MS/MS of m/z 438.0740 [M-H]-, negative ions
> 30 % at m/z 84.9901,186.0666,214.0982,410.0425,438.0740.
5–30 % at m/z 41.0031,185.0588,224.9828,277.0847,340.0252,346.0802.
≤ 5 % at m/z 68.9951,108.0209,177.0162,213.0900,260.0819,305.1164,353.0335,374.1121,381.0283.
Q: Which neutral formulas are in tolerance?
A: C19H16F3N3O4S (-0.2 ppm), C13H24ClFNO10P (+0.5 ppm), C16H20ClF6NO2S (+1.2 ppm), C25H11F6N (+3.9 ppm), C11H24Cl2FN7O2S2 (+4.3 ppm); 150 CHNOPSFCl formulas within 5 ppm
Q: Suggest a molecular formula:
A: C19H16F3N3O4S
Q: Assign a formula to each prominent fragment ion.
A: 410.0425 C17H11F3N3O4S-; 214.0982 C12H12N3O-; 186.0666 C10H8N3O-; 84.9901 CF3O-
Q: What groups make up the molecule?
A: aniline nitrogen; sulfonamide; benzene ring; trifluoromethyl
Q: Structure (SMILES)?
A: CCOc1ccc(-c2cccc(NS(=O)(=O)c3ccc(OC(F)(F)F)cc3)c2)nn1
Q: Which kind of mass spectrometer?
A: Orbitrap ID-X, MSn scans merged into one pseudo-MS2
Q: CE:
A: NCE 20/40/45/60 merged
